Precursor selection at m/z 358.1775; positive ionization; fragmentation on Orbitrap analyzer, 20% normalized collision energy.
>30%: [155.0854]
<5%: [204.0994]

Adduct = [M+H]+
Formula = C22H22F3N
Smiles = CC(NCCCc1cccc(C(F)(F)F)c1)c1cccc2ccccc12
Name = Cinacalcet
